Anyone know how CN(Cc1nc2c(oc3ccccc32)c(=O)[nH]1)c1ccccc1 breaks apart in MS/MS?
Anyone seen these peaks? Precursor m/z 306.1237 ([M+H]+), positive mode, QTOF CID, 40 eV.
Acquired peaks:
106.0653; 0.507 / 107.0732; 0.814 / 120.0811; 1.000 / 169.0402; 0.295 / 170.0242; 0.140 / 172.0395; 0.197 / 199.0507; 0.210 / 275.0812; 0.089
